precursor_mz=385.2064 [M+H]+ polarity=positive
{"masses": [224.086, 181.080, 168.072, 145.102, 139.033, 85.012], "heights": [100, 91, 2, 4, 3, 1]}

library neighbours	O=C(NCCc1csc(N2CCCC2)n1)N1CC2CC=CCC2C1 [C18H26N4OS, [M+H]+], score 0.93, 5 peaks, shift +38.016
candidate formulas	C22H34Cl2O (+1.2 ppm), C21H28N4OS (+1.9 ppm), C15H30F2N4O3S (-4.0 ppm), C23H26F2N2O (-5.7 ppm), C16H33ClN2O6 (-9.3 ppm); 65 CHNOPSFCl formulas within 10 ppm
formula	C21H28N4OS
fragments	224.086 C10H14N3OS+; 181.080 C9H13N2S+; 145.102 C11H13+
smiles	Cc1ccc(CC2CN(C(=O)NCCc3csc(N4CCCC4)n3)C2)cc1
name	3-[(4-methylphenyl)methyl]-N-{2-[2-(pyrrolidin-1-yl)-1,3-thiazol-4-yl]ethyl}azetidine-1-carboxamide
instrument	Bruker timsTOF Pro 2
collision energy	40 eV
ccs	197.9
